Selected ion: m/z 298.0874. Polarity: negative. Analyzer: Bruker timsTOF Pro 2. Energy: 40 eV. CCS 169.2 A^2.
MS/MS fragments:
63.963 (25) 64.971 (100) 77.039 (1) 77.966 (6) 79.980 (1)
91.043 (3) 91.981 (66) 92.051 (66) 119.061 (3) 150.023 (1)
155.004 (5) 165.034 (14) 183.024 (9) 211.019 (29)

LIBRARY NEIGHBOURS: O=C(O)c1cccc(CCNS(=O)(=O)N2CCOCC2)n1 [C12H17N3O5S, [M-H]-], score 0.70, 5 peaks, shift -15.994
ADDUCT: [M-H]-
CANDIDATE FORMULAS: C11H15FN5O2P (-0.2 ppm), C12H17N3O4S (+2.3 ppm), C15H14ClN5 (+3.0 ppm), C15H13F4NO (+4.5 ppm), C7H15F2N7O2S (-9.8 ppm); 43 CHNOPSFCl formulas within 10 ppm
FORMULA: C12H17N3O4S
GROUPS: amide; sulfonamide; benzene ring; morpholine
SMILES: O=C(CNS(=O)(=O)N1CCOCC1)Nc1ccccc1
